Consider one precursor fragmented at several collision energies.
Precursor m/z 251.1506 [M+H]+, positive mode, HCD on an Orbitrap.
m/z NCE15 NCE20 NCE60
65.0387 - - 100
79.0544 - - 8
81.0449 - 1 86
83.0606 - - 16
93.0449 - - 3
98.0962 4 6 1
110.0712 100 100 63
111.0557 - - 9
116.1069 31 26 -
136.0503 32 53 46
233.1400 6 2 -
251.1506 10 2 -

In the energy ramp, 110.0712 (C5H8N3+) starts as the base peak and 65.0387 (C5H5+) ends as it.
Q: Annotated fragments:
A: 136.0503 C6H6N3O+; 116.1069 C6H14NO+; 110.0712 C5H8N3+; 83.0606 C4H7N2+; 81.0449 C4H5N2+; 65.0387 C5H5+
Q: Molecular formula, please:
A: C12H18N4O2
Q: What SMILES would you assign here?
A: O=C(NCCC1(O)CCC1)NCc1cccnn1
